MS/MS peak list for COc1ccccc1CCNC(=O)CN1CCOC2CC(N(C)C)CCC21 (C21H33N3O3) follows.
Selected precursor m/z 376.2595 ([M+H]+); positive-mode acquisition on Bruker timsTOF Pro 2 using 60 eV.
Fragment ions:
77.0390 21 C6H5+
79.0544 41 C6H7+
81.0700 31 C6H9+
84.0810 71 C5H10N+
94.0652 28 C6H8N+
105.0702 69 C8H9+
108.0811 20 C7H10N+
122.0969 22 C8H12N+
124.1125 86 C8H14N+
135.0808 100 C9H11O+
152.1070 99 C9H14NO+
197.1651 22 C11H21N2O+
CCS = 192.7
